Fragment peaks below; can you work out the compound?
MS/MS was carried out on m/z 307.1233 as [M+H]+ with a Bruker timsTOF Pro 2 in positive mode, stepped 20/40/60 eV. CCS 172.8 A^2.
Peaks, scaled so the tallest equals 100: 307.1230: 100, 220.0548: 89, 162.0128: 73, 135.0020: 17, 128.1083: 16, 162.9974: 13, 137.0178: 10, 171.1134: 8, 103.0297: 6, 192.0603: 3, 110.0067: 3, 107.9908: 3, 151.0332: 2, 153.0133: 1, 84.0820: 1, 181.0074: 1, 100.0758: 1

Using [M+H]+, the arithmetic 307.1233 - 1.0073 gives 306.1160 Da for M.
We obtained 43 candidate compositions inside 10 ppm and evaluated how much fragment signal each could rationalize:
C14H18N4O2S +3.2 ppm, 100%
C13H20ClFN2O3 +4.5 ppm, 95%
C12H20FN2O4P +5.1 ppm, 95%
Fragment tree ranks C14H18N4O2S first (+3.2 ppm, RDBE 8).
So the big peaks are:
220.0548 C10H10N3OS+, loss of morpholine (C4H9NO)
162.9974 C7H3N2OS+, loss of C7H16N2O
162.0128 C7H4N3S+, loss of C7H15NO2
135.0020 C6H3N2S+, loss of C8H16N2O2
128.1083 C7H14NO+, loss of C7H5N3OS
What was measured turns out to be CC(CN1CCOCC1)NC(=O)c1nc2cccnc2s1, i.e. C14H18N4O2S.
